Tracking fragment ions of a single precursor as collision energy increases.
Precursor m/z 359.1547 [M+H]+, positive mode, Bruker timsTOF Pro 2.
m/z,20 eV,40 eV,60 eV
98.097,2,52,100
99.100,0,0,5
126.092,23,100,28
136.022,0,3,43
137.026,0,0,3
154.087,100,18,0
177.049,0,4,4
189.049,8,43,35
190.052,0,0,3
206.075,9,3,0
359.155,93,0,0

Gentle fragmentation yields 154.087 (C8H12NO2+) as the main ion, while stronger fragmentation makes 98.097 (C6H12N+) the main ion.
FRAGMENTS	189.049 C10H9N2S+; 154.087 C8H12NO2+; 126.092 C7H12NO+; 98.097 C6H12N+
FORMULA	C18H22N4O2S
SMILES	O=C(CN1CCCCCC1=O)NCCc1nc(-c2ccccn2)cs1
